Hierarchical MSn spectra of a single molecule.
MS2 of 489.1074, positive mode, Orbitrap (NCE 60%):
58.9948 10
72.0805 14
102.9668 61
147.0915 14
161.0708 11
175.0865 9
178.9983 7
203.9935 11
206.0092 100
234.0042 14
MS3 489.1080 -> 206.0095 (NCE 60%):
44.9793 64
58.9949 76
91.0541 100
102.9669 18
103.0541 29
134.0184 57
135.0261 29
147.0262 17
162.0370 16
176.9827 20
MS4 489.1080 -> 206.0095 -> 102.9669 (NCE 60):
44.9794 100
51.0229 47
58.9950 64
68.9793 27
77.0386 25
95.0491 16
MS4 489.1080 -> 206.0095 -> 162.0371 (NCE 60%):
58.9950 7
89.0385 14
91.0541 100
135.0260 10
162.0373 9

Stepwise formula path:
C22H25N4O3S3+ -(C12H17N3O3S)-> C10H8NS2+ -(CS)-> C9H8NS+
Which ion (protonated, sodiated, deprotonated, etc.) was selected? [M+H]+
What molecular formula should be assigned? C22H24N4O3S3
Structure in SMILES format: CS(=O)(=O)N1CCN(c2ccccc2NC(=O)CSc2nc(-c3ccccc3)cs2)CC1
